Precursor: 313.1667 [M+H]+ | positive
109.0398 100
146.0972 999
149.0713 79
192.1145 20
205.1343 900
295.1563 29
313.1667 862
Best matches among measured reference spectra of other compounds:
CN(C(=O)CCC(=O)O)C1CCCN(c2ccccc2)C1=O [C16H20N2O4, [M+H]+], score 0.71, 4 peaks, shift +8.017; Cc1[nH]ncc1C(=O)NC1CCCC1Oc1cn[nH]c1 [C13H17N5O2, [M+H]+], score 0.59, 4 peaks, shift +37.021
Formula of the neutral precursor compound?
C17H20N4O2
Annotated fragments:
205.1343 C12H17N2O+, 149.0713 C8H9N2O+, 146.0972 C10H12N+, 109.0398 C5H5N2O+
Name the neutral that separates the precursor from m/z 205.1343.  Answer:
C5H4N2O
Can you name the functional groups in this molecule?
amide, lactam, benzene ring, pyrazole
Suggested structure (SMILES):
c1cccc(N2CCCC(N(C)C(=O)c3cc(C)n[nH]3)C2=O)c1
MS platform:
Bruker timsTOF Pro 2
Collision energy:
20 eV
CCS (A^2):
174.6
